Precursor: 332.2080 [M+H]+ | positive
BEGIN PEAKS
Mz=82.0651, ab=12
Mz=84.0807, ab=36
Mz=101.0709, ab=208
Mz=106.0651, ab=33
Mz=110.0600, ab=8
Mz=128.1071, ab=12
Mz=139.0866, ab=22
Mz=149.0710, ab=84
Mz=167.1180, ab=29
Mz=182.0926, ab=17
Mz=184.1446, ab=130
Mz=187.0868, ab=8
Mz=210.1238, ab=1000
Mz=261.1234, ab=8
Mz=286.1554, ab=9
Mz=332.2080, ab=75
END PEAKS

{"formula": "C17H25N5O2", "fragments": "210.1238 C10H16N3O2+; 184.1446 C9H18N3O+; 149.0710 C8H9N2O+; 101.0709 C4H9N2O+; 84.0807 C5H10N+", "diagnostic_ions": "84.0807 = tetrahydropyridinium (piperidine type)", "smiles": "Cc1ncccc1CNC(=O)N1CCC(N2CCCNC2=O)CC1", "instrument": "Orbitrap ID-X", "collision_energy": "30% (normalized)"}
